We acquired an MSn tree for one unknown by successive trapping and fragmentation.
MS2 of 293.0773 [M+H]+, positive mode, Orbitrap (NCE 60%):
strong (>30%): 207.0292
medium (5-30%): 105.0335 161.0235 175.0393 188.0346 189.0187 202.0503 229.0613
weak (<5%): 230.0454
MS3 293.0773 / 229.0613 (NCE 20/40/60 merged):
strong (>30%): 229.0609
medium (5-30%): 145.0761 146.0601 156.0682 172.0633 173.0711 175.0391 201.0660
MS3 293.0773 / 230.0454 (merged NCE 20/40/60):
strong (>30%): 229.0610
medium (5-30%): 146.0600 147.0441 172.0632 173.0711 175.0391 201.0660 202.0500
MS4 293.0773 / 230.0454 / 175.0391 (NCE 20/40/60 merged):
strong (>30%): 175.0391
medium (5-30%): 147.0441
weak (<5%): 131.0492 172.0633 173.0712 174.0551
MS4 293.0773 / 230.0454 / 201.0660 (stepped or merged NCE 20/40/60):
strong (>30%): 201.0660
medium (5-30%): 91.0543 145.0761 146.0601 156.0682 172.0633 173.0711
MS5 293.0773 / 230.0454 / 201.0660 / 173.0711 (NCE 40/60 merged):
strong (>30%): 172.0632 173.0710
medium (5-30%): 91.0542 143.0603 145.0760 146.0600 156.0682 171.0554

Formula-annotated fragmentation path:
C13H13N2O6+, minus CH4O3 gives C12H9N2O3+
C13H13N2O6+, minus CH5NO2 gives C12H8NO4+, minus C2HNO gives C10H7O3+
- Formula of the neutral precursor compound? C13H12N2O6
- Write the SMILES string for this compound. NC(CNC(=O)c1cc2ccc(O)cc2oc1=O)C(=O)O
- Can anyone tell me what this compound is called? HADA
